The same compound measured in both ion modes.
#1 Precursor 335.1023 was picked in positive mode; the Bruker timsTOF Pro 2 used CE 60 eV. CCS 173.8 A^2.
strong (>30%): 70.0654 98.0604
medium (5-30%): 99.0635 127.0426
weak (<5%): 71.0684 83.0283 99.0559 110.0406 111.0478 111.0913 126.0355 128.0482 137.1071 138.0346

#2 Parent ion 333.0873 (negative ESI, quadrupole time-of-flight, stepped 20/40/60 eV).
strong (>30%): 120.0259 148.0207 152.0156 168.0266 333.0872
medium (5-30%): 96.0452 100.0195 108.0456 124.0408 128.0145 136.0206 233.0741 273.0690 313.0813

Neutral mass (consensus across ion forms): 334.0950 from 335.1023 as [M+H]+; 334.0946 from 333.0873 as [M-H]-
Neutral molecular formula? C14H14F4N2O3. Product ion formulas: from the [M+H]+ precursor, 127.0426 C6H6FNO+; 98.0604 C5H8NO+; 70.0654 C4H8N+. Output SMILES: O=C1CCCC(C(=O)Nc2ccc(F)cc2OCC(F)(F)F)N1.
